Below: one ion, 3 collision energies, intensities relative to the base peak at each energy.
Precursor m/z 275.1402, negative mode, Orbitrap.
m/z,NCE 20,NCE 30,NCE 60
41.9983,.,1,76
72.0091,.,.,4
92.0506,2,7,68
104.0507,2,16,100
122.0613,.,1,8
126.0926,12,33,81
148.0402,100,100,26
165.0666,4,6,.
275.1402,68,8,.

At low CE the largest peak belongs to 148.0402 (C8H6NO2-); by high CE, 104.0507 (C7H6N-) is largest.
{"adduct": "[M-H]-", "formula": "C15H20N2O3", "smiles": "O=C(NC(Cc1ccccn1)C(=O)O)C1CCCCC1"}
